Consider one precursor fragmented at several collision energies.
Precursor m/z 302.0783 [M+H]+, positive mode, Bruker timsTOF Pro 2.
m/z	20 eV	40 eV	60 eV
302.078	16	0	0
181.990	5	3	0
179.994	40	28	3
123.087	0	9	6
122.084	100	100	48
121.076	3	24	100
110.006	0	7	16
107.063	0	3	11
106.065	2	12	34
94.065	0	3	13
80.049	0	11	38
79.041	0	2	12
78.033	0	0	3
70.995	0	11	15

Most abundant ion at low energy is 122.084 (C7H10N2+); at high energy it is 121.076 (C7H9N2+).
fragments	179.994 C8H6NS2+; 122.084 C7H10N2+; 121.076 C7H9N2+; 106.065 C7H8N+; 94.065 C6H8N+; 80.049 C5H6N+; 79.041 C5H5N+
formula	C15H15N3S2
smiles	CC(NCc1csc(-c2cccs2)n1)c1ccncc1
